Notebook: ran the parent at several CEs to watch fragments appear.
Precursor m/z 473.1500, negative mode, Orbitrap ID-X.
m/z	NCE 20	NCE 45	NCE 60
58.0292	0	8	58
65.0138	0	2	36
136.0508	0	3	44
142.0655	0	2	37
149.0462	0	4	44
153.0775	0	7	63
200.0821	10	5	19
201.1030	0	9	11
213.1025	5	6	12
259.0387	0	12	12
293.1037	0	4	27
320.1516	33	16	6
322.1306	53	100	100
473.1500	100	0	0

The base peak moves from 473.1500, C25H22ClN6O2-, at the lowest energy to 322.1306, C17H16N5O2-, at the highest.
- Determine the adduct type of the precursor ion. [M-H]-
- Candidate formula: C25H23ClN6O2
- Proper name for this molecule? 4-[7-(4-CHLOROPHENYL)-8-OXO-7H,8H-[1,2,4]TRIAZOLO[4,3-A]PYRAZIN-3-YL]-N-[2-(1H-INDOL-3-YL)ETHYL]BUTANAMIDE
- Identify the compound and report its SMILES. c12ccccc1c(CCNC(=O)CCCc1nnc3c(=O)n(-c4ccc(Cl)cc4)ccn13)c[nH]2
